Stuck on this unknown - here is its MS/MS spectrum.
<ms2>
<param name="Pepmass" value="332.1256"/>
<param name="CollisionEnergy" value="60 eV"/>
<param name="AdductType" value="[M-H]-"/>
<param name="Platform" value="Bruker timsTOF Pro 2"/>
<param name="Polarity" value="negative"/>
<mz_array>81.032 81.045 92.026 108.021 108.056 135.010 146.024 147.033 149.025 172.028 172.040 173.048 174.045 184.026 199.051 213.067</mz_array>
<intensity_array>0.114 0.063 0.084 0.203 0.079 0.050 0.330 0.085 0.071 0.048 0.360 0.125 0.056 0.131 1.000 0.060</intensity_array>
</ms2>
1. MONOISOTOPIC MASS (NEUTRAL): 333.1325
2. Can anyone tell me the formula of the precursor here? C16H18N3O5-
3. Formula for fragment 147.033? C8H5NO2-
4. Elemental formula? C16H19N3O5
5. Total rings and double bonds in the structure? 9
6. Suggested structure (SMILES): C(=O)(O)C(C)(C)n1cc(NC(=O)c2ccc(OC)cc2OC)cn1
